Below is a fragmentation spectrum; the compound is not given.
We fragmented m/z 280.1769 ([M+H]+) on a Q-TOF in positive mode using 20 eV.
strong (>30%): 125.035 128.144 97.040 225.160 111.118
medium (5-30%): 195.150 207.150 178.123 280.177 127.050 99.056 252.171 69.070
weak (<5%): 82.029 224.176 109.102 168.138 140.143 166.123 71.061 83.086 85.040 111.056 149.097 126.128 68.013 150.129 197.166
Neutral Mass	279.1695
Precursor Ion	C13H22N5O2+
Fragments	128.144 C8H18N+; 111.118 C8H15+; 69.070 C5H9+
Formula	C13H21N5O2
Rdbe	6
Groups	amide
Smiles	NC(=O)Cn1cc(C(=O)NCCC2CCCCC2)nn1
